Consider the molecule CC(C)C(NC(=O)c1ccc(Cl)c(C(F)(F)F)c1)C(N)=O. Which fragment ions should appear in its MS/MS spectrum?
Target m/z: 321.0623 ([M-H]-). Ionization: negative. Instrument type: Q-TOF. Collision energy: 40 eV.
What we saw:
98.011 41
141.068 19 C6H9N2O2-
178.989 100 C7H3ClF3-
199.022 6
202.016 12
216.985 5
216.990 8
218.005 4
232.987 17 C9H3ClF3NO-
242.029 8
260.000 5
278.004 8
303.050 3 C13H11ClF3N2O-
